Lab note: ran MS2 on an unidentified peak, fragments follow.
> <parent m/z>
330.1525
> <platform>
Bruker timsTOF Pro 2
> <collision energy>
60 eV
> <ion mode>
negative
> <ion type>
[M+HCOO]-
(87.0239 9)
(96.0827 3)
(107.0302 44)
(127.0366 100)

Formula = C15H21F2NO2
Groups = amide, alcohol, benzene ring, aryl fluoride
Smiles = c1(F)ccc(CC(=O)NC(CO)CC(C)(C)C)cc1F
